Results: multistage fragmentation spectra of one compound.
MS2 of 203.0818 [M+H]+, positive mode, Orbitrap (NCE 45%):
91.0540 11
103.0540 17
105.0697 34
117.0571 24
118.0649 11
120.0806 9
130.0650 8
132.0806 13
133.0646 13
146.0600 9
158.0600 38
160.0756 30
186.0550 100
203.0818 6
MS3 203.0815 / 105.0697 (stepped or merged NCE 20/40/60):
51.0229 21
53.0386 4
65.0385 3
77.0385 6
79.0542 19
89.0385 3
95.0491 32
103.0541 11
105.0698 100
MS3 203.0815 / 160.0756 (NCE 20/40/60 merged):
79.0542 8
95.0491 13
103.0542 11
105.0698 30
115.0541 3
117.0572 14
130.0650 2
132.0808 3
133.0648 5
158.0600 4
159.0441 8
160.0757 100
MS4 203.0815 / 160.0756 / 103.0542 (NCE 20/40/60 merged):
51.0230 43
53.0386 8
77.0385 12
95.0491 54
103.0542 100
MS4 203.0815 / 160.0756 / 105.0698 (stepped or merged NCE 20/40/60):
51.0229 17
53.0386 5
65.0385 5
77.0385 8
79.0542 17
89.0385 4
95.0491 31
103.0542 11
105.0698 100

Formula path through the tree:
C11H11N2O2+, minus CHNO gives C10H10NO+, minus C2H3NO gives C8H7+
C11H11N2O2+, minus CHNO gives C10H10NO+, minus C2HNO gives C8H9+
Formula	C11H10N2O2
Name	Tolimidone
Smiles	c1nc(=O)[nH]cc1Oc1cccc(C)c1
